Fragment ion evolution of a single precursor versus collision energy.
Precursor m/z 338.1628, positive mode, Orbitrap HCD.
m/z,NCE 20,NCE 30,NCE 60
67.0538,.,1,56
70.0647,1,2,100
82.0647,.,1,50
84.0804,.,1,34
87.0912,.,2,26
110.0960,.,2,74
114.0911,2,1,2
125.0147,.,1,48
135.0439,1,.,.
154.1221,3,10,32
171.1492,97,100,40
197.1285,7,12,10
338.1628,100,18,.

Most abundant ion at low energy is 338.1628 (C17H25ClN3O2+); at high energy it is 70.0647 (C4H8N+).
ADDUCT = [M+H]+
FRAGMENTS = 197.1285 C10H17N2O2+, 171.1492 C9H19N2O+, 154.1221 C9H16NO+, 125.0147 C7H6Cl+, 110.0960 C7H12N+, 87.0912 C4H11N2+, 84.0804 C5H10N+, 82.0647 C5H8N+
FORMULA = C17H24ClN3O2
SMILES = O=C(NCc1ccc(Cl)cc1)NC1CCN(C2CCOCC2)C1
